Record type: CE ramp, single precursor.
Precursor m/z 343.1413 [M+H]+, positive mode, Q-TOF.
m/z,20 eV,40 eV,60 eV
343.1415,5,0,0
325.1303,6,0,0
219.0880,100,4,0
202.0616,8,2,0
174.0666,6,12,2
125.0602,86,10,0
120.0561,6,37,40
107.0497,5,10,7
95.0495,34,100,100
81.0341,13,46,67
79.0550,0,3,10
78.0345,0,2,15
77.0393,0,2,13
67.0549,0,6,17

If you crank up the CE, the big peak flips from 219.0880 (C10H11N4O2+) to 95.0495 (C6H7O+).
Which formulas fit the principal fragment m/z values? 219.0880 C10H11N4O2+; 174.0666 C9H8N3O+; 125.0602 C7H9O2+; 120.0561 C6H6N3+; 95.0495 C6H7O+; 81.0341 C5H5O+; 79.0550 C6H7+; 78.0345 C5H4N+
Molecular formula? C17H18N4O4
Structure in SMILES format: c1cccnc1-c1noc(CCC(=O)NC(CCO)c2ccco2)n1
What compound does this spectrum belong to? N-[1-(furan-2-yl)-3-hydroxypropyl]-3-[3-(pyridin-2-yl)-1,2,4-oxadiazol-5-yl]propanamide
